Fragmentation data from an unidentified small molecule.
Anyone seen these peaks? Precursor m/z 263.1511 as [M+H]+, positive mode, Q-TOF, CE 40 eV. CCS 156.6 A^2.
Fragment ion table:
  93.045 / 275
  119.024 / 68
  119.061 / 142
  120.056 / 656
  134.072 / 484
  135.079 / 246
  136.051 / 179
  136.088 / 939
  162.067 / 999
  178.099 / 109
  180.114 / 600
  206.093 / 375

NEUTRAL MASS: 262.1430
PRECURSOR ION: C13H19N4O2+
FRAGMENTS: 180.114 C9H14N3O+; 162.067 C8H8N3O+; 136.088 C7H10N3+; 134.072 C7H8N3+; 120.056 C6H6N3+
FORMULA: C13H18N4O2
GROUPS: aniline nitrogen, urea, pyridine, morpholine
SMILES: O=C(Nc1cccnc1N1CCOCC1)NC1CC1
